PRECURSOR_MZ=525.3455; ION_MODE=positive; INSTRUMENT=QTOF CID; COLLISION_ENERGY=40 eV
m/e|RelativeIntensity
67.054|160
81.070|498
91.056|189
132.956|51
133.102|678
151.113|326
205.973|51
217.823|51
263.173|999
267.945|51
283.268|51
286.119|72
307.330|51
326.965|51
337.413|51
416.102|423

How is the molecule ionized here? [2M+H]+. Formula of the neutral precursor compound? C15H22N2O2. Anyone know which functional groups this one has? amide. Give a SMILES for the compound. Cc1conc1CNC(=O)C1CC1C1CCCCC1.
